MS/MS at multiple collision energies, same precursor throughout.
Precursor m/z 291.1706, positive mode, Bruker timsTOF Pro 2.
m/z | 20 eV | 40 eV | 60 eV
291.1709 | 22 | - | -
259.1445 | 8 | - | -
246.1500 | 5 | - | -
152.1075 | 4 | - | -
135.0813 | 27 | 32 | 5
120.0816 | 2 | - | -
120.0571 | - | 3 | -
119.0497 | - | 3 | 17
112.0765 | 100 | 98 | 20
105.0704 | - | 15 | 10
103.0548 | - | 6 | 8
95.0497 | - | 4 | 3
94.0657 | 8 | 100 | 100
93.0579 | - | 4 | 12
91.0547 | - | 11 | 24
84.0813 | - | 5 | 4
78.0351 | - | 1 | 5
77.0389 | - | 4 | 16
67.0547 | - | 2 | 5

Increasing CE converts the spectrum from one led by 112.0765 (C6H10NO+) to one led by 94.0657 (C6H8N+).
Adduct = [M+H]+
Fragments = 135.0813 C9H11O+, 119.0497 C8H7O+, 112.0765 C6H10NO+, 105.0704 C8H9+, 94.0657 C6H8N+, 93.0579 C6H7N+, 91.0547 C7H7+, 77.0389 C6H5+
Formula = C16H22N2O3
Smiles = COCc1ccc(CNC(=O)C2CC3OCCC3N2)cc1
